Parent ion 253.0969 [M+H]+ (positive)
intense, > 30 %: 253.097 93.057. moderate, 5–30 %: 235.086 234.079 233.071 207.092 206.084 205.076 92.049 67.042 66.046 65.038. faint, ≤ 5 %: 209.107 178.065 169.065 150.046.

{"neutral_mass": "252.0899", "formula": "C15H12N2O2", "fragments": "235.086 C15H11N2O+; 234.079 C15H10N2O+; 93.057 C6H7N+", "neutral_losses": "H2O (water) to 235.086", "smiles": "O=C(O)c1cc2ccccc2n1Cc1ccncc1", "instrument": "Orbitrap ID-X, MSn scans merged into one pseudo-MS2", "collision_energy": "NCE 20/40/45/60 merged"}
